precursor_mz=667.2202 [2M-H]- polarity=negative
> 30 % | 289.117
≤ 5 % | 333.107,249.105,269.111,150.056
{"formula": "C14H17F3N2O4", "precursor_ion": "C28H33F6N4O8-", "fragments": "333.107 C14H16F3N2O4-, 289.117 C13H16F3N2O2-", "smiles": "O=C1C(NC(=O)C2(C(=O)O)CC=CC2)CCCN1CC(F)(F)F", "instrument": "Bruker timsTOF Pro 2", "collision_energy": "40 eV", "ccs": "233.2"}
